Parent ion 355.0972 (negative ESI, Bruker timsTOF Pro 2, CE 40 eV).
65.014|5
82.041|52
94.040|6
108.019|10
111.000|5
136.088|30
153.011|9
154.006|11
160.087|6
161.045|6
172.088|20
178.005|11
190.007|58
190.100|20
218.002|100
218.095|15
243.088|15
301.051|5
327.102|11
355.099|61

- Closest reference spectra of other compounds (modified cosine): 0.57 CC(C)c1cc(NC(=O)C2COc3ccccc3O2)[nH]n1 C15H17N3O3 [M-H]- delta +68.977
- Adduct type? [M-H]-
- State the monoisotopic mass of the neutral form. 356.1040
- Provide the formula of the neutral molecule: C18H17ClN4O2
- Ion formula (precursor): C18H16ClN4O2-
- Major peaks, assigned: 218.002 C11H5ClNO2-, 190.007 C10H5ClNO-, 82.041 C3H4N3-
- What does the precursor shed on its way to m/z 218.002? C7H11N3
- Structure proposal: O=C(Cc1coc(-c2ccc(Cl)cc2)n1)Nc1ccnn1CC1CC1
- Chemical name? 2-[2-(4-chlorophenyl)-1,3-oxazol-4-yl]-N-[1-(cyclopropylmethyl)-1H-pyrazol-5-yl]acetamide
